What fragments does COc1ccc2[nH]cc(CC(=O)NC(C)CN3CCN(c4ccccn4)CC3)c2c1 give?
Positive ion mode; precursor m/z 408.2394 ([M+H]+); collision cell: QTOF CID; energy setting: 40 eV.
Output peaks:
86.061(0.03) "C4H8NO+"|121.077(0.24) "C7H9N2+"|147.093(0.10) "C9H11N2+"|160.077(1.00) "C10H10NO+"|161.084(0.10)|164.119(0.03) "C9H14N3+"|187.088(0.04) "C11H11N2O+"|188.073(0.04) "C11H10NO2+"|204.150(0.04) "C12H18N3+"|245.129(0.67) "C14H17N2O2+"
CCS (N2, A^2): 201.3
